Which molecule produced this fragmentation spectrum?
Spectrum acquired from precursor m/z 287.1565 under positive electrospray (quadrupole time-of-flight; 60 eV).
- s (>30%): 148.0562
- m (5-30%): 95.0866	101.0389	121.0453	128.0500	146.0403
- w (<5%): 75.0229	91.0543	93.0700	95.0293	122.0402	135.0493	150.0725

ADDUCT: [M+H-H2O]+
NEUTRAL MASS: 304.1587
PRECURSOR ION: C17H20FN2O+
FRAGMENTS: 148.0562 C9H7FN+, 146.0403 C9H5FN+, 128.0500 C9H6N+, 101.0389 C8H5+, 95.0866 C7H11+
FORMULA: C17H21FN2O2
RDBE: 8
GROUPS: amide; alcohol; benzene ring; indole; aryl fluoride
SMILES: C1CCCC(O)(CNC(=O)Cc2c[nH]c3ccc(F)cc23)C1
